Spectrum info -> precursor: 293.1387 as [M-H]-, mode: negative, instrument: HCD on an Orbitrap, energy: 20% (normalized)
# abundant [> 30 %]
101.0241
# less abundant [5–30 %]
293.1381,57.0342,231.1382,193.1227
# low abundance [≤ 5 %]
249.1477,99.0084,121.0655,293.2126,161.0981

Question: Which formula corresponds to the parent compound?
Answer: C16H22O5
Question: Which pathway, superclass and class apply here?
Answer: Fatty acids > Eicosanoids > Prostaglandins
Question: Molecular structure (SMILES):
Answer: CC(=O)CCCC=CC1CC(=O)CC1C(O)C=CC(=O)O
Question: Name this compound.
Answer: (E)-4-hydroxy-4-[4-oxo-2-[(E)-6-oxohept-1-enyl]cyclopentyl]but-2-enoic acid
Question: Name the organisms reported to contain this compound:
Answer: Mallotus nudiflorus, Cylindrocarpon obtusisporum
